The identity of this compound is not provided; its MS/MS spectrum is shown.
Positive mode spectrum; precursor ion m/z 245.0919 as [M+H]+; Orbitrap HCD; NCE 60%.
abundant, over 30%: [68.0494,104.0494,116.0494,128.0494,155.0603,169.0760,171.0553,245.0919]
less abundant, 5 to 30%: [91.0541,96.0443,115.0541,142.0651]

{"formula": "C13H12N2O3", "smiles": "O=C(O)c1nc(-c2ccccc2)n2c1COCC2"}
